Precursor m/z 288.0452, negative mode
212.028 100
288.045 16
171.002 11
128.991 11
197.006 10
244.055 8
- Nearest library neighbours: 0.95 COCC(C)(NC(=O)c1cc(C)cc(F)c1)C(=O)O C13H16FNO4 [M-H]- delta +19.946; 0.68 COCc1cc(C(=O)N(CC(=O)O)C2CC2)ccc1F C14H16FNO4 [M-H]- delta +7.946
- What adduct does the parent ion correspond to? [M-H]-
- Predicted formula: C12H13ClFNO4
- Which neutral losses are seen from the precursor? CO2 (carbon dioxide) to 244.055
- Can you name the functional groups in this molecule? carboxylic acid, amide, methoxy, benzene ring, aryl fluoride, aryl chloride
- What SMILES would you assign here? COCC(C)(NC(=O)c1ccc(Cl)c(F)c1)C(=O)O
- MS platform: Bruker timsTOF Pro 2
- CE: 20 eV
